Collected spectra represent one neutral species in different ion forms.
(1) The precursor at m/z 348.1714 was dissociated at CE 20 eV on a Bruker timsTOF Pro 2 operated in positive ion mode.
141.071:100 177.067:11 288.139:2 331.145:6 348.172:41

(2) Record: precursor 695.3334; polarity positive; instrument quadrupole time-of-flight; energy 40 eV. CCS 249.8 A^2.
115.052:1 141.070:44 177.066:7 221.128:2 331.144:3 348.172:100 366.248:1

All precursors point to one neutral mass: 347.1641 from 348.1714 as [M+H]+; 347.1631 from 695.3334 as [2M+H]+.
{"formula": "C21H21N3O2", "fragments": "from the [2M+H]+ precursor, 348.172 C21H22N3O2+, 331.144 C21H19N2O2+, 177.066 C9H9N2O2+, 141.070 C11H9+", "name": "4-[(carbamoylamino)methyl]-N-methyl-N-[(naphthalen-2-yl)methyl]benzamide", "smiles": "CN(Cc1ccc2ccccc2c1)C(=O)c1ccc(CNC(N)=O)cc1"}
